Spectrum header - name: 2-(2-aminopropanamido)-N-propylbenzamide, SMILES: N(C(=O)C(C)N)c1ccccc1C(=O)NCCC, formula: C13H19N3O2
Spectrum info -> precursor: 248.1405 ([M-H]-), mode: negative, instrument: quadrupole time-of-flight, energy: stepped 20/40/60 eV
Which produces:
s [30-100%] | 92.051 [C6H6N-] 145.041 [C8H5N2O-] 177.103 [C10H13N2O-] 248.141 [C13H18N3O2-]
m [5-30%] | 163.087 [C9H11N2O-] 187.088 [C11H11N2O-] 230.130 [C13H16N3O-]
w [0-5%] | 146.060 [C9H8NO-]
